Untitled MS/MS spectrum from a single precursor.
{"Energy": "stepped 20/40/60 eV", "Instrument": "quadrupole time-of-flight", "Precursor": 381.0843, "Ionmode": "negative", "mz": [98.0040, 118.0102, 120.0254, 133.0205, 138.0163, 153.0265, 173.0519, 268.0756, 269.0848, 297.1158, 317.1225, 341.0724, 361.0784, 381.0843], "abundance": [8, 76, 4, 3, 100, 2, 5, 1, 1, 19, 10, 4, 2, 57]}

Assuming [M-H]-, what neutral mass results? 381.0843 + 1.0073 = 382.0916 Da.
Formula: C16H16F2N4O3S, +1.2 ppm, RDBE 10 (one of 173 candidates at 10 ppm).
Sub-formulas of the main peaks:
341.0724 C16H13N4O3S-, loss of F2H2
138.0163 C7H2F2N-, loss of C9H13N3O3S
120.0254 C7H3FN-, loss of C9H12FN3O3S
118.0102 C7HFN-, loss of C9H14FN3O3S
98.0040 C7N-, loss of C9H15F2N3O3S
Structural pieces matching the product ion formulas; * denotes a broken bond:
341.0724 *c1cc(C#N)cc(*)c1S(=O)(=O)NC1CCOC1c1cnn(CC)c1
138.0163 *c1c(F)cc(C#N)cc1F
ID: C(C)n1cc(C2OCCC2NS(=O)(=O)c2c(F)cc(C#N)cc2F)cn1  FORMULA: C16H16F2N4O3S
